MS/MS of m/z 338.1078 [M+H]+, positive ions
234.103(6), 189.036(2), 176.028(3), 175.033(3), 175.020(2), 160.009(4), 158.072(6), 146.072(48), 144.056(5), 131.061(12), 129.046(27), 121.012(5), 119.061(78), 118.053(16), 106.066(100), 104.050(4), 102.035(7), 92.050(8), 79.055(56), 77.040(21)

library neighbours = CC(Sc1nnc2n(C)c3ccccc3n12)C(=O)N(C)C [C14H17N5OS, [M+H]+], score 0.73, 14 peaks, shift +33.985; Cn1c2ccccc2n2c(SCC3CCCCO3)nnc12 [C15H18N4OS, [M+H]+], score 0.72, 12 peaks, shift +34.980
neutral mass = 337.0997
formula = C17H15N5OS
smiles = Cn1c2ccccc2n2c(SC(C(N)=O)c3ccccc3)nnc12
instrument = Bruker timsTOF Pro 2
collision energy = 60 eV
ccs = 173.4
